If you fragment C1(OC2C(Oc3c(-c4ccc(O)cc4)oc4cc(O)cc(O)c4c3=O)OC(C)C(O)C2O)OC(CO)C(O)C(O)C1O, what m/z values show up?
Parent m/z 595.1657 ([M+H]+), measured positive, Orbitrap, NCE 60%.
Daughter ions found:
287.055 100 C15H11O6+
85.028 63 C4H5O2+
71.049 58 C4H7O+
57.033 11 C3H5O+
83.049 8 C5H7O+
69.033 5 C4H5O+
165.054 5
153.018 5 C7H5O4+
121.028 5 C7H5O2+
97.028 4 C5H5O2+
329.066 4 C17H13O7+
111.044 3 C6H7O2+
73.028 3 C3H5O2+
75.044 3 C3H7O2+
121.064 3
165.018 3 C8H5O4+
299.054 3 C16H11O6+
55.054 3 C4H7+
68.997 2 C3HO2+
61.028 2 C2H5O2+
